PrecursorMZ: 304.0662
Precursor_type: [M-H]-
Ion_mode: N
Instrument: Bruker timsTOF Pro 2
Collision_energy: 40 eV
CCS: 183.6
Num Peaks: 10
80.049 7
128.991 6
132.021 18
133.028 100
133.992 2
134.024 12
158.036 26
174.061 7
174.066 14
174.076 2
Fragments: 174.066 C9H8N3O-; 133.028 C6H3N3O-; 128.991 C6H3ClF-
Formula: C15H13ClFN3O
Groups: amide; benzene ring; pyrimidine; aryl fluoride; aryl chloride
Smiles: O=C(Nc1cnc(CC2CC2)nc1)c1cc(F)ccc1Cl
